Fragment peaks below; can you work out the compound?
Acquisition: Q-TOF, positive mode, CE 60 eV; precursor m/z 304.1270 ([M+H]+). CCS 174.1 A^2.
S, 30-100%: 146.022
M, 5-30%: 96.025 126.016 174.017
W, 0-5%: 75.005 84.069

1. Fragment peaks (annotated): 174.017 C7H3F3NO+; 146.022 C6H3F3N+
2. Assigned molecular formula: C13H16F3N3O2
3. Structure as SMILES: O=C(c1ccc(C(F)(F)F)nc1)N1CCN(CCO)CC1
